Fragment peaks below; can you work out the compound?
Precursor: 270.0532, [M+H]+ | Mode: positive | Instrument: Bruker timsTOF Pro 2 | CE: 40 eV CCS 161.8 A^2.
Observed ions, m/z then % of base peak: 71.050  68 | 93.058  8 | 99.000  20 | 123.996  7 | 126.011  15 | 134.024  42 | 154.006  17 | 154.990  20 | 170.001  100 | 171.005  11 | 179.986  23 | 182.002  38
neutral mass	269.0455
precursor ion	C12H13ClNO4+
fragments	182.002 C8H5ClNO2+; 179.986 C8H3ClNO2+; 170.001 C7H5ClNO2+; 154.990 C7H4ClO2+; 154.006 C7H5ClNO+; 134.024 C7H4NO2+; 126.011 C6H5ClN+; 71.050 C4H7O+
neutral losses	C4H8O2 (C4H8O2) to 182.002
formula	C12H12ClNO4
rdbe	7
groups	carboxylic acid, amide, benzene ring, aryl chloride
smiles	c1(NC(=O)C2CCCO2)ccc(Cl)c(C(=O)O)c1
name	2-chloro-5-[(2S)-oxolane-2-amido]benzoic acid
